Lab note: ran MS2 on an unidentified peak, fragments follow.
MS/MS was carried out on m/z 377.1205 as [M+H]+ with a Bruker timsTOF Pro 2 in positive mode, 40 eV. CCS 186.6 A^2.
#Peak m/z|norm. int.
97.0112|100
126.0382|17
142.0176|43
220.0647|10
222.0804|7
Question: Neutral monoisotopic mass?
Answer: 376.1125
Question: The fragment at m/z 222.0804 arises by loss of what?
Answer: C7H9NOS
Question: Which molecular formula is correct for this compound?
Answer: C18H21ClN4OS
Question: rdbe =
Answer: 10
Question: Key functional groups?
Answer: amide; aniline nitrogen; piperidine; thiophene; pyrimidine; aryl chloride
Question: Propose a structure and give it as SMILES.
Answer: CC(=O)N(Cc1ccsc1)C1CC12CCN(c1ncc(Cl)cn1)CC2
